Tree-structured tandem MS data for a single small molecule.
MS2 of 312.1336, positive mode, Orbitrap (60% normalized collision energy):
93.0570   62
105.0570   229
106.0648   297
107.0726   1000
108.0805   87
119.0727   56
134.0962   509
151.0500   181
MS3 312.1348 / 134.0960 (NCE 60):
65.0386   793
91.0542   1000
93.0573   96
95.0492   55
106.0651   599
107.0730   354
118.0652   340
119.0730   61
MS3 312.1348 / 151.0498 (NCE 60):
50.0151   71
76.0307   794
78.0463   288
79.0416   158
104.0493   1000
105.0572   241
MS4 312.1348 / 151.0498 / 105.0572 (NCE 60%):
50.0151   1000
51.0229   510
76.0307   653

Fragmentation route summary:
C17H18N3O3+, minus C8H6N2O3 gives C9H12N+
C17H18N3O3+, minus C10H11NO gives C7H7N2O2+, minus NO2 gives C7H7N+
State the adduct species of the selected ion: [M+H]+
Which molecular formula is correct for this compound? C17H17N3O3
Structure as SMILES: Cc1cccc(NC2CCN(c3cccc([N+](=O)[O-])c3)C2=O)c1
